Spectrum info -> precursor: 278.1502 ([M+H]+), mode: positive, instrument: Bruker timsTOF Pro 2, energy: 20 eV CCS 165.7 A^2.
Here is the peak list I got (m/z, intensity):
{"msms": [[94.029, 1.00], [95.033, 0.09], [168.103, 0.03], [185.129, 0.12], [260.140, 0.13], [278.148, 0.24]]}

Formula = C14H19N3O3
Name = N-[(2S,3S)-6-oxo-2-(oxolan-2-yl)piperidin-3-yl]-1H-pyrrole-3-carboxamide
Smiles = O=C1CCC(NC(=O)c2cc[nH]c2)C(C2CCCO2)N1
